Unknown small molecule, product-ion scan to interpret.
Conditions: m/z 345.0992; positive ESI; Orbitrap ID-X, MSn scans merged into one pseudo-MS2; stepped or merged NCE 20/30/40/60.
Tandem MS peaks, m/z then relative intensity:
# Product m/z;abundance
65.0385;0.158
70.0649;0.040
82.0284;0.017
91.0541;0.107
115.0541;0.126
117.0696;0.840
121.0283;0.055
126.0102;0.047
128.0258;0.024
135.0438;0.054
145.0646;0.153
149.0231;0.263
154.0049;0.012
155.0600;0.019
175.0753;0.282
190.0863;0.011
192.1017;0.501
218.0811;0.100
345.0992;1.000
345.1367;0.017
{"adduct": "[M+H]+", "neutral_mass": "344.0928", "precursor_ion": "C18H18ClN2O3+", "fragments": "192.1017 C11H14NO2+; 175.0753 C11H11O2+; 117.0696 C9H9+", "diagnostic_ions": "91.0541 = benzyl/tropylium; 70.0649 = pyrrolinium (proline/pyrrolidine immonium)", "formula": "C18H17ClN2O3", "rdbe": "11", "groups": "urea, benzene ring, pyrrolidine, aryl chloride", "smiles": "c1cccc(NC(=O)N2CCC(c3ccc4c(c3)OCO4)C2)c1Cl"}
